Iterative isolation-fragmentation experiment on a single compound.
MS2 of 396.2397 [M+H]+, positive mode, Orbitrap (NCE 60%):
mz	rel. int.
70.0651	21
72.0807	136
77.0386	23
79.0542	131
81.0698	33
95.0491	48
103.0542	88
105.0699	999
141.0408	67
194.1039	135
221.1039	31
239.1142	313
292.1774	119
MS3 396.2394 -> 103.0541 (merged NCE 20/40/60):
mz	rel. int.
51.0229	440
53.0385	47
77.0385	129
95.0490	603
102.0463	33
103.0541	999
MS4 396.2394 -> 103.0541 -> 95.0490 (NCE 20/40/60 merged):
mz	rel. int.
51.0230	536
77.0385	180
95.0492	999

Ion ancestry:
C22H30N5O2+ -(C14H23N5O2)-> C8H7+
FORMULA	C22H29N5O2
SMILES	C1CCN(C(=O)c2nnc(N3CCC4(CCOC4)C3)n2CCc2ccccc2)C1
